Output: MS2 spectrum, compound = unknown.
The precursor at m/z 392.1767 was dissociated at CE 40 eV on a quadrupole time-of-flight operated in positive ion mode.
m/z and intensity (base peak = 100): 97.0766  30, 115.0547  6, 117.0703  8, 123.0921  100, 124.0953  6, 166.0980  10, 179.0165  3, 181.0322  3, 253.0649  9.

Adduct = [M+H]+
Precursor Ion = C18H26N5O3S+
Fragments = 253.0649 C11H13N2O3S+; 166.0980 C8H12N3O+; 123.0921 C7H11N2+; 117.0703 C9H9+; 115.0547 C9H7+; 97.0766 C5H9N2+
Formula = C18H25N5O3S
Rdbe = 9
Name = N-[1-(1,5-dimethyl-1H-pyrazol-4-yl)ethyl]-5-(methylsulfamoyl)-1,2,3,4-tetrahydroisoquinoline-2-carboxamide
Smiles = N1(C(=O)NC(C)c2cnn(C)c2C)CCc2c(cccc2S(=O)(=O)NC)C1
